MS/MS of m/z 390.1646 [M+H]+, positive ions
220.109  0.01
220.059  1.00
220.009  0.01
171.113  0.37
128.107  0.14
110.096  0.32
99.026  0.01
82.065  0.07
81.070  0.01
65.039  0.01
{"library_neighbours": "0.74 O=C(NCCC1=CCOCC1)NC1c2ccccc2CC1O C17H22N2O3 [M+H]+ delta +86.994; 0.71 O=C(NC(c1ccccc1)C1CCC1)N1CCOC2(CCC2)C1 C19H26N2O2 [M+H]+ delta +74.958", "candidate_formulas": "C20H24FN3O2S (0.0 ppm), C12H28FN5O4S2 (+1.7 ppm), C12H28N3O9P (+2.6 ppm), C22H25ClFNO2 (+4.0 ppm), C15H27N5O3S2 (+4.6 ppm); 51 CHNOPSFCl formulas within 5 ppm", "formula": "C20H24FN3O2S", "name": "Ibiglustat", "smiles": "CC(C)(NC(=O)OC1CN2CCC1CC2)c1csc(-c2ccc(F)cc2)n1", "instrument": "Orbitrap ID-X", "collision_energy": "NCE 45"}
